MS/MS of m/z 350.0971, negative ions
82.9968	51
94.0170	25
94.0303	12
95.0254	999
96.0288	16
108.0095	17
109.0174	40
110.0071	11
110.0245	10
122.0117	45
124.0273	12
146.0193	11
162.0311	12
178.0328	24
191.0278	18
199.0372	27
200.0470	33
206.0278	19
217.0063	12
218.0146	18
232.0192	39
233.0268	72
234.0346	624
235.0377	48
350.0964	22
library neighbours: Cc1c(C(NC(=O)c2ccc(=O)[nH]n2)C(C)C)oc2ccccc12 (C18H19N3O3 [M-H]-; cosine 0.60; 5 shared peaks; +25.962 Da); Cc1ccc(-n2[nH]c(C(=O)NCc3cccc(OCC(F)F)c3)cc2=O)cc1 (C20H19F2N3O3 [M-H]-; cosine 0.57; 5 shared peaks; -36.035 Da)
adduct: [M-H]-
neutral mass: 351.1041
formula: C19H17N3O2S
fragments: 234.0346 C10H8N3O2S-, 233.0268 C10H7N3O2S-, 95.0254 C4H3N2O-
groups: amide; benzene ring; thiophene
smiles: O=C(c1ccc(=O)[nH]n1)N(Cc1cccs1)C1Cc2ccccc2C1
instrument: Bruker timsTOF Pro 2
collision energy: 40 eV
ccs: 188.8
